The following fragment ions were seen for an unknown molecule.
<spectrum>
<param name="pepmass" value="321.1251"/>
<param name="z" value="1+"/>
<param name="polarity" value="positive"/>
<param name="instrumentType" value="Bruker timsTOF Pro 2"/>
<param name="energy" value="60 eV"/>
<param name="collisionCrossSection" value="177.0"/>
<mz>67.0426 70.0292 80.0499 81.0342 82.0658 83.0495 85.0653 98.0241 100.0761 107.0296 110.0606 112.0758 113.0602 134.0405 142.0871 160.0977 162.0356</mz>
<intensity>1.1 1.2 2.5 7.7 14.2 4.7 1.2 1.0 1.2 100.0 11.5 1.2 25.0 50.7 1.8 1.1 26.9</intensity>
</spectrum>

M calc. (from [M+H]+): 321.1251 - 1.0073 = 320.1178 Da
formula_candidates=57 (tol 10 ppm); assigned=C16H17FN2O4; error=+1.8 ppm; rdbe=9
So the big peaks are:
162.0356 C9H5FNO+, loss of C7H13NO3
134.0405 C8H5FN+, loss of C8H13NO4
113.0602 C6H9O2+, loss of C10H9FN2O2
83.0495 C5H7O+, loss of C11H11FN2O3
82.0658 C5H8N+, loss of C11H10FNO4
Likely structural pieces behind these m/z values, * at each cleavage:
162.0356 *C(=O)c1cc2cc(F)ccc2[nH]1
134.0405 *c1cc2cc(F)ccc2[nH]1
It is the C16H17FN2O4 compound drawn as COC(=O)C1(O)CCN(C(=O)c2cc3cc(F)ccc3[nH]2)CC1.
